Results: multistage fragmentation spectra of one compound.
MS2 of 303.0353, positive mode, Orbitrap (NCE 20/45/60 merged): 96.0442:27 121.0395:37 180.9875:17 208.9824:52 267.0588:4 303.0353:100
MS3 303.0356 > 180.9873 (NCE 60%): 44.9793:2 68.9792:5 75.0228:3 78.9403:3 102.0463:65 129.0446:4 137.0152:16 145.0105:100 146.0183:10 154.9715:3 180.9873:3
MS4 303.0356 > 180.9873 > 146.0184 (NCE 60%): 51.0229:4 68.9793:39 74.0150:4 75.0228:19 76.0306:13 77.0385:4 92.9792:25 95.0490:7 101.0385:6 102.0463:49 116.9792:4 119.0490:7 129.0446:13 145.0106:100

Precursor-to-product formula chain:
C15H12ClN2OS+ -(C6H6N2O)-> C9H6ClS+ -(Cl)-> C9H6S+
- Precursor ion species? [M+H]+
- Suggest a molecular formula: C15H11ClN2OS
- In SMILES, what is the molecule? Cc1ccc2c(Cl)c(C(=O)Nc3cccnc3)sc2c1
